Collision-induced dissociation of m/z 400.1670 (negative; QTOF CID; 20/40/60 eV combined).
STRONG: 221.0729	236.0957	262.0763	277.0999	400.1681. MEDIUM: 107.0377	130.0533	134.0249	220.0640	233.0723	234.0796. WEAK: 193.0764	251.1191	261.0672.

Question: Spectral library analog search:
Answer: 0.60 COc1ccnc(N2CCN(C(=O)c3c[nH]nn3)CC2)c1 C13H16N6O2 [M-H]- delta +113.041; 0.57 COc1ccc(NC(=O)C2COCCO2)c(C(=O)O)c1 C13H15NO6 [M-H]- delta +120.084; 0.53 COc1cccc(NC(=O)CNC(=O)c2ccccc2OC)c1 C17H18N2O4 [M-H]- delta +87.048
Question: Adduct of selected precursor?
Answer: [M-H]-
Question: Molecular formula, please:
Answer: C24H23N3O3
Question: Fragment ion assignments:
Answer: 277.0999 C17H13N2O2-, 262.0763 C16H10N2O2-, 236.0957 C15H12N2O-, 234.0796 C15H10N2O-, 233.0723 C15H9N2O-, 221.0729 C14H9N2O-, 134.0249 C7H4NO2-, 107.0377 C6H5NO-
Question: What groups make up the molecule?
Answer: amide; methoxy; benzene ring; imidazole
Question: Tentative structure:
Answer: COc1ccc(Cc2nc3ccccc3n2CC(=O)Nc2ccccc2OC)cc1
